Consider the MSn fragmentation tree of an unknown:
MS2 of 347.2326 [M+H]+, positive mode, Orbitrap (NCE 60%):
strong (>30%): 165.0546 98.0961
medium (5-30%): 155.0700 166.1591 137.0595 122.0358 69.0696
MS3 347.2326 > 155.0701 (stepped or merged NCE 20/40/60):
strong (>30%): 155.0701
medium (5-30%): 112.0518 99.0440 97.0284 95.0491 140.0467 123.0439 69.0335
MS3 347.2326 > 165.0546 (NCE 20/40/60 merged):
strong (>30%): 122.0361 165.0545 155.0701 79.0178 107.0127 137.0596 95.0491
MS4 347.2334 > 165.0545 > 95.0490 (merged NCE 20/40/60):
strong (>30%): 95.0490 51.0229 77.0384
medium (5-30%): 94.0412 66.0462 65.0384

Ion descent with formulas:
C20H31N2O3+ -(C11H22N2)-> C9H9O3+ -(C3H2O2)-> C6H7O+
formula	C20H30N2O3
smiles	COc1cc(OC)cc(C(=O)NCC2CCN(C3CCCC3)CC2)c1
